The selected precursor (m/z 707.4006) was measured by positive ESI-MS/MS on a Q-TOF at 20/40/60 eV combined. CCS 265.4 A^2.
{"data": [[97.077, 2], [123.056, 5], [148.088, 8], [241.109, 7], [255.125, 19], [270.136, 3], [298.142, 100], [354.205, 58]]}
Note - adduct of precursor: [2M+H]+
Mass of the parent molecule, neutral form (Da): 353.1964
Composition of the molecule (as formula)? C18H23N7O
Structure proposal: CCc1c(C(=O)Nc2cccc(-c3nnnn3C)c2)cnn1C(C)(C)C
